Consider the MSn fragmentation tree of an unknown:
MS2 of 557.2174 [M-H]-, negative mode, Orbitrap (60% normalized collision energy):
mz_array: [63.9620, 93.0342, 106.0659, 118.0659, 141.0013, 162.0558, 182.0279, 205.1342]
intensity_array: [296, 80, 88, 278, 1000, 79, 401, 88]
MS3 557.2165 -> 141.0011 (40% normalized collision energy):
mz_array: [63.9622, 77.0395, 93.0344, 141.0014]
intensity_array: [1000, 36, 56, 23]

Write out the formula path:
C26H33N6O6S- -(C20H28N6O4)-> C6H5O2S-
{"formula": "C26H34N6O6S", "smiles": "NC(N)=NCCCCC(=O)Nc1ccc(CC(NC(=O)C2CCCN2S(=O)(=O)c2ccccc2)C(=O)O)cc1"}
